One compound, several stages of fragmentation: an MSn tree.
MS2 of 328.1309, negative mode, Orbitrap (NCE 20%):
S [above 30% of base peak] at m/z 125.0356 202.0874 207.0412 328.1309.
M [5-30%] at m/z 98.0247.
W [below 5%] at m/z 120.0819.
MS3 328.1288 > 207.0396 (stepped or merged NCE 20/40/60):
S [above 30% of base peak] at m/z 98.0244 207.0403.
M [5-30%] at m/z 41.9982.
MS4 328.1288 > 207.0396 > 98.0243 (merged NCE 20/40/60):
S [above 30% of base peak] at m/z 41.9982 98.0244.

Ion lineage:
C17H18N3O4- -(C8H11N)-> C9H7N2O4- -(C5H3NO2)-> C4H4NO2-
1. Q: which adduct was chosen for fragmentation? [M-H]-
2. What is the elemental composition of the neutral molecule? C17H19N3O4
3. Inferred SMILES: c1cc(C)cc(C)c1NC(=O)CCC(=O)NNC(=O)c1ccco1
